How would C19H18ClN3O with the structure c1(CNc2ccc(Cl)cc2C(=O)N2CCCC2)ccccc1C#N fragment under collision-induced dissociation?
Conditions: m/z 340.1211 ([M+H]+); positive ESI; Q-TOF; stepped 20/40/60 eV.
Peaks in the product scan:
111.000,"2" <C6H4Cl+>
116.050,"3" <C8H6N+>
205.077,"7" <C14H9N2+>
206.083,"6" <C14H10N2+>
227.050,"3"
233.072,"5" <C15H9N2O+>
234.079,"8"
240.045,"2"
241.051,"3"
268.040,"6" <C15H9ClN2O+>
269.048,"100" <C15H10ClN2O+>
340.122,"5" <C19H19ClN3O+>
Ion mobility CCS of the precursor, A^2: 178.3
